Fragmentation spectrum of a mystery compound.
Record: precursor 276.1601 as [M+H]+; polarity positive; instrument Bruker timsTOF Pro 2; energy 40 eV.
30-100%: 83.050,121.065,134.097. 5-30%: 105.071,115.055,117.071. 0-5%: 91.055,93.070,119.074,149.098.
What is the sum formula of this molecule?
C16H21NO3
Identify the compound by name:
methyl 2-methyl-3-[(2-methylcyclopropyl)formamido]-2-phenylpropanoate
Structure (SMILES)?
COC(=O)C(C)(CNC(=O)C1CC1C)c1ccccc1
